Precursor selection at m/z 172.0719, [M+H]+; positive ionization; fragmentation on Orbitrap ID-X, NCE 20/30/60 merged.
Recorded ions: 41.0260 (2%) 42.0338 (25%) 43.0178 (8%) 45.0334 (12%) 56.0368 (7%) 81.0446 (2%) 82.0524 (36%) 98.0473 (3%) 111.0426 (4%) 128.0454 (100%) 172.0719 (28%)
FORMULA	C6H9N3O3
SMILES	Cc1ncc([N+](=O)[O-])n1CCO
NAME	metronidazole
